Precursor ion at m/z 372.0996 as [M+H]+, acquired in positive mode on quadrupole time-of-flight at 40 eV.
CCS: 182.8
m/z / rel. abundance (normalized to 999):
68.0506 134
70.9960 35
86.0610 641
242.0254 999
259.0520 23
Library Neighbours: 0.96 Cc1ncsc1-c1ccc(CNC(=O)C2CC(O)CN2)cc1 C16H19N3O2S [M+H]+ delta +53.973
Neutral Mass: 371.0915
Formula: C16H16F3N3O2S
Fragments: 242.0254 C11H7F3NS+, 86.0610 C4H8NO+, 68.0506 C4H6N+
Smiles: O=C(NCc1csc(-c2ccc(C(F)(F)F)cc2)n1)C1CC(O)CN1
